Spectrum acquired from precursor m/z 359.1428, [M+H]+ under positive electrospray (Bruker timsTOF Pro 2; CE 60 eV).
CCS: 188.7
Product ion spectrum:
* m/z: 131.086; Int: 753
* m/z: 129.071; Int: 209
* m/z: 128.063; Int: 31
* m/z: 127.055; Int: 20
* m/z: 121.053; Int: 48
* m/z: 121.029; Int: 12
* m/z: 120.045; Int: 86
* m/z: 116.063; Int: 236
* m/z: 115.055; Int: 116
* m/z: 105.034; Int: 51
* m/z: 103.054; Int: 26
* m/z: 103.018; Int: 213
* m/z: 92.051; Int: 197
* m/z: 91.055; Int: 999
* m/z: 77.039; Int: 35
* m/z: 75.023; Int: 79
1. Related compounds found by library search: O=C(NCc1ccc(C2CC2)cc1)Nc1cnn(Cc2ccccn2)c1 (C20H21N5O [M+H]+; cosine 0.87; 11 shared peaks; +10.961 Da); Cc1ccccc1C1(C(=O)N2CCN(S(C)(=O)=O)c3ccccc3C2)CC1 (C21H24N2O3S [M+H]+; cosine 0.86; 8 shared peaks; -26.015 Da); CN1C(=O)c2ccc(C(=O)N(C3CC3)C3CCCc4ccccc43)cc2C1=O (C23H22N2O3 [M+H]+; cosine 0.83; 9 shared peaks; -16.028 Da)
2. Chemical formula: C19H22N2O3S
3. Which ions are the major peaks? 131.086 C10H11+, 129.071 C10H9+, 116.063 C9H8+, 103.018 C7H3O+, 91.055 C7H7+
4. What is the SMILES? c1(S(=O)(=O)N(C)C)cccc(C(=O)NC2(C)Cc3ccccc3C2)c1
